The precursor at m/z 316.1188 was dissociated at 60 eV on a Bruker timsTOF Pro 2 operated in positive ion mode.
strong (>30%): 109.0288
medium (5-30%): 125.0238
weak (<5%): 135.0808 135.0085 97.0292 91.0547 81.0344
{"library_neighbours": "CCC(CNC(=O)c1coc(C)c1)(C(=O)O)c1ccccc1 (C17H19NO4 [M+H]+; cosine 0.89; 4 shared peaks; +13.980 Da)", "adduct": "[M+H]+", "formula": "C17H17NO5", "fragments": "135.0808 C9H11O+, 125.0238 C6H5O3+, 109.0288 C6H5O2+", "smiles": "COc1ccc2c(c1)CN(C(=O)c1ccoc1CC(=O)O)CC2"}
